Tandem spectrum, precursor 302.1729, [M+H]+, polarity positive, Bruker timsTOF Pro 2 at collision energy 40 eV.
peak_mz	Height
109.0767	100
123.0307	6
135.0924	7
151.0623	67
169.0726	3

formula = C14H19N7O
smiles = Cn1ncc2c1CCCN(C(=O)c1nc3n(n1)CCCN3)C2
name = 1-methyl-5-{4H,5H,6H,7H-[1,2,4]triazolo[1,5-a]pyrimidine-2-carbonyl}-1H,4H,5H,6H,7H,8H-pyrazolo[4,3-c]azepine
